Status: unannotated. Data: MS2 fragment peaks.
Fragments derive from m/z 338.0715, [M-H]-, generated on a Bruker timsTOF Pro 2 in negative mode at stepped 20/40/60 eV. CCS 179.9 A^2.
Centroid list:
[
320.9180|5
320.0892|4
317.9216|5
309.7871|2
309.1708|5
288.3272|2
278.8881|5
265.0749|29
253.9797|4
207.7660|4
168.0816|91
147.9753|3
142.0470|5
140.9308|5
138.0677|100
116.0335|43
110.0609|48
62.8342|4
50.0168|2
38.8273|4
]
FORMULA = C15H15ClFN3O3
GROUPS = amide; benzene ring; pyrazole; aryl fluoride; aryl chloride
SMILES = O=C(Cc1ccc(F)cc1Cl)NC1COCC1Oc1cn[nH]c1
